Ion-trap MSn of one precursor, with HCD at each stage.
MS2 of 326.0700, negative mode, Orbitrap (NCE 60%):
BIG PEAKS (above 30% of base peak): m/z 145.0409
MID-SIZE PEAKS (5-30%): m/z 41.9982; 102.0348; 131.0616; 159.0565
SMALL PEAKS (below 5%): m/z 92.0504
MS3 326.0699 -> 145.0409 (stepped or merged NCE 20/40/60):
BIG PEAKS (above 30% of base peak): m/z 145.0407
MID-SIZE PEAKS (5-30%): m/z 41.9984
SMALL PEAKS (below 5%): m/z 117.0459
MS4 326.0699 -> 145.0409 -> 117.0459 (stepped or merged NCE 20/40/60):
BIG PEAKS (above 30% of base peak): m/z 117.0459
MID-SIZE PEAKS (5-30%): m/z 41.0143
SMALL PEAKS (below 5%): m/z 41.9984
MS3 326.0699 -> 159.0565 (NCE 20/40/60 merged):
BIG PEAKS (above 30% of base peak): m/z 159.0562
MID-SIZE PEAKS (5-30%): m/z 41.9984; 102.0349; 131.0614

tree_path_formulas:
C17H13ClN3O2- -(C9H8ClNO)-> C8H5N2O- -(CO)-> C7H5N2-
C17H13ClN3O2- -(C8H6ClNO)-> C9H7N2O-
- State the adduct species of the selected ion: [M-H]-
- Candidate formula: C17H14ClN3O2
- Chemical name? N-(4-chlorobenzyl)-2-(4-oxo-3(4H)-quinazolinyl)acetamide
- Structure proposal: O=C(Cn1cnc2ccccc2c1=O)NCc1ccc(Cl)cc1
